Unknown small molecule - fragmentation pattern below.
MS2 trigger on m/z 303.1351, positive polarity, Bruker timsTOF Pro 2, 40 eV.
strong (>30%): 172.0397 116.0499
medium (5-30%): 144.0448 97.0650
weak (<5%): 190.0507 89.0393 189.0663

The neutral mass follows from [M+H]+ as 303.1351 - 1.0073 = 302.1278 Da.
Candidates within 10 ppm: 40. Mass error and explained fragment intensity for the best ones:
C9H18N8O2S +1.6 ppm, 87%
C16H18N2O4 +3.9 ppm, 100%
C14H15FN6O -4.3 ppm, 100%
C9H15FN8O3 +9.0 ppm, 87%
Candidate C16H18N2O4 preferred (+3.9 ppm, RDBE 9); candidates such as C14H15FN6O achieve the same coverage only with more heteroatom kinds.
Assigned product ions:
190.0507 C10H8NO3+, loss of C6H11NO
172.0397 C10H6NO2+, loss of C6H13NO2
144.0448 C9H6NO+, loss of C7H13NO3
116.0499 C8H6N+, loss of C8H13NO4
97.0650 C6H9O+, loss of C10H10N2O3
Which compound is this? 3-methyl-3-[(2-phenyl-1,3-oxazol-4-yl)formamido]pentanoic acid, C16H18N2O4, SMILES CCC(C)(CC(=O)O)NC(=O)c1coc(-c2ccccc2)n1.
